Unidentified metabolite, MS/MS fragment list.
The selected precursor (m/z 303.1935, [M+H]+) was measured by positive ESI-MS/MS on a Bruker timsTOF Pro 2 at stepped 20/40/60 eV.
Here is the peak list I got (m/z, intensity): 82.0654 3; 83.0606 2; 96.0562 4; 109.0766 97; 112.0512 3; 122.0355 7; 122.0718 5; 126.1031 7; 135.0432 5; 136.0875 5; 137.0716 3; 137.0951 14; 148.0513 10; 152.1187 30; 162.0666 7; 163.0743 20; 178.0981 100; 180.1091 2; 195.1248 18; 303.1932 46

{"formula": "C15H22N6O", "smiles": "CC(NC(=O)Nc1cnc(C(C)(C)C)nc1)c1cnn(C)c1", "name": "1-(2-tert-butylpyrimidin-5-yl)-3-[1-(1-methyl-1H-pyrazol-4-yl)ethyl]urea"}
